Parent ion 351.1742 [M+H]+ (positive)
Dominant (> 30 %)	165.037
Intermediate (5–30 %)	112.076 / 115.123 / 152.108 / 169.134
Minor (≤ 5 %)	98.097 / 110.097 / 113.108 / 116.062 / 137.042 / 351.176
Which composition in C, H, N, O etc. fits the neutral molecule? C18H26N2O3S
Major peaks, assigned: 169.134 C9H17N2O+, 165.037 C9H9OS+, 152.108 C9H14NO+, 137.042 C8H9S+, 116.062 C9H8+, 115.123 C6H15N2+, 112.076 C6H10NO+, 98.097 C6H12N+
What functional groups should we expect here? amide, sulfone, secondary amine, benzene ring, piperazine
Structure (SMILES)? CC1CN(C(=O)CCS(=O)(=O)c2ccc3c(c2)CCC3)CC(C)N1
Which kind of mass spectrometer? Bruker timsTOF Pro 2
Energy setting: 40 eV
CCS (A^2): 183.3
